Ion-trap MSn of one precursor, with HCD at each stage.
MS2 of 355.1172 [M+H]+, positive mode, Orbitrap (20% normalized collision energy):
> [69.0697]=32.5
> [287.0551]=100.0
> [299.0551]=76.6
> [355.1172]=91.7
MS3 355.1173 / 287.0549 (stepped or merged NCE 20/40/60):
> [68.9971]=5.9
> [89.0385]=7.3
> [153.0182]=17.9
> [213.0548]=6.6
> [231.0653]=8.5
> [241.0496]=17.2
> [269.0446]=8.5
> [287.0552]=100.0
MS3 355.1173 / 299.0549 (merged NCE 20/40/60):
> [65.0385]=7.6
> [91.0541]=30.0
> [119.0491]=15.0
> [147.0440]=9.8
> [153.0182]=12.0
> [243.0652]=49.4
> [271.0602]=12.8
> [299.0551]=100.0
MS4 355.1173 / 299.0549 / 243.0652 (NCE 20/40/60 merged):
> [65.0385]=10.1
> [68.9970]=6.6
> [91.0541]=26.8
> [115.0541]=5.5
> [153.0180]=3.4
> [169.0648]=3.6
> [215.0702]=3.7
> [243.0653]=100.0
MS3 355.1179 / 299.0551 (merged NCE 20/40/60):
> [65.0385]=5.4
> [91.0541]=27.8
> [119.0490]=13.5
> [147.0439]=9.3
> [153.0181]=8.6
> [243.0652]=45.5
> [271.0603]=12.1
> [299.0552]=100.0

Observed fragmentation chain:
C20H19O6+, minus C5H8 gives C15H11O6+
C20H19O6+, minus C4H8 gives C16H11O6+, minus C2O2 gives C14H11O4+
Question: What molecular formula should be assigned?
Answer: C20H18O6
Question: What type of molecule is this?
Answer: Phenylpropanoids and polyketides / Isoflavonoids
Question: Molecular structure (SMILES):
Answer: CC(C)=CCc1cc(-c2coc3cc(O)cc(O)c3c2=O)cc(O)c1O
Question: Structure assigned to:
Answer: Glycyrrhisoflavone
Question: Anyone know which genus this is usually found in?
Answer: Glycyrrhiza
